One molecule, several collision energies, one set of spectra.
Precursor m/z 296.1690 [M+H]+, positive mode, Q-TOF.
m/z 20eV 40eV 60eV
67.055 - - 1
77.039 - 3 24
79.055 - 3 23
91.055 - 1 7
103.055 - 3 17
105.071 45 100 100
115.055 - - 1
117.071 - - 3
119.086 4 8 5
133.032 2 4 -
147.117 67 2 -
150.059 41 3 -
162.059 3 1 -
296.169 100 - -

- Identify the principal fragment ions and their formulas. 150.059 C5H12NO2S+, 147.117 C11H15+, 79.055 C6H7+, 77.039 C6H5+
- Provide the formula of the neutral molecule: C16H25NO2S
- Translate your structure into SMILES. O=S1(=O)CCCC(NCC(C)(C)c2cccc(C)c2)C1
- Which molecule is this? 3-{[2-methyl-2-(3-methylphenyl)propyl]amino}-1lambda6-thiane-1,1-dione
